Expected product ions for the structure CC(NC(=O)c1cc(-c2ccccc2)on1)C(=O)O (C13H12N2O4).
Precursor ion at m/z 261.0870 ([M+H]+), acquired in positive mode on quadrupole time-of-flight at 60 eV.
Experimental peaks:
77.0385 <75%> (C6H5+)
88.0190 <14%>
88.0308 <17%>
89.0357 <15%>
89.0387 <44%>
105.0339 <66%>
113.0379 <13%>
116.0504 <100%> (C8H6N+)
127.0420 <22%> (C9H5N+)
128.0508 <32%> (C9H6N+)
